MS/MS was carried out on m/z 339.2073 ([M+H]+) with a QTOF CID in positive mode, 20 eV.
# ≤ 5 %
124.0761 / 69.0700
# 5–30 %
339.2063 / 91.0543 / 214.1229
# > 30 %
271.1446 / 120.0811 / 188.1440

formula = C21H26N2O2
name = 2-[benzyl(1-cyclopropylethyl)amino]-N-(2-methoxyphenyl)acetamide
smiles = C1CC1C(C)N(CC(=O)Nc1ccccc1OC)Cc1ccccc1
